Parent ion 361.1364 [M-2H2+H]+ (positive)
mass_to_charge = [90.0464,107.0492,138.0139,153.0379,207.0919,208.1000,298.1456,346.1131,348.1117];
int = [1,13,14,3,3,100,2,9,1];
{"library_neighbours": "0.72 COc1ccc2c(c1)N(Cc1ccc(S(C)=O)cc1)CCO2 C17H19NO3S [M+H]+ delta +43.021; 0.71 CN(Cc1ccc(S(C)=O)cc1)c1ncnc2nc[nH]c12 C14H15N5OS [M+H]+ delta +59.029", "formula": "C22H24N2OS", "fragments": "208.1000 C14H12N2+, 207.0919 C14H11N2+, 138.0139 C7H6OS+", "groups": "tertiary amine; benzene ring; indole", "name": "3-{1-[(4-methanesulfinylphenyl)methyl]-1,2,3,6-tetrahydropyridin-4-yl}-2-methyl-1H-indole", "smiles": "Cc1[nH]c2ccccc2c1C1=CCN(Cc2ccc(S(C)=O)cc2)CC1", "instrument": "Bruker timsTOF Pro 2", "collision_energy": "40 eV", "ccs": "196.0"}
